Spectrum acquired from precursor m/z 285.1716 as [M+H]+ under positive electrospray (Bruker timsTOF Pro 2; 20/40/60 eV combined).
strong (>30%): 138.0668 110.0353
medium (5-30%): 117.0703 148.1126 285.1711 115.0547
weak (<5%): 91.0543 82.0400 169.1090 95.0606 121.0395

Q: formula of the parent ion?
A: C16H21N4O+
Q: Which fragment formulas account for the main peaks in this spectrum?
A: 148.1126 C10H14N+, 138.0668 C6H8N3O+, 117.0703 C9H9+, 115.0547 C9H7+, 110.0353 C4H4N3O+
Q: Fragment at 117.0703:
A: C9H9+
Q: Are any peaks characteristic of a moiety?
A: 91.0543 = benzyl/tropylium
Q: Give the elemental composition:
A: C16H20N4O
Q: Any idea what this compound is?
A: 1-(2,3-dihydro-1H-inden-2-yl)-3-(1-ethyl-1H-pyrazol-4-yl)-1-methylurea
Q: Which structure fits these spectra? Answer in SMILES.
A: CCn1cc(NC(=O)N(C)C2Cc3ccccc3C2)cn1
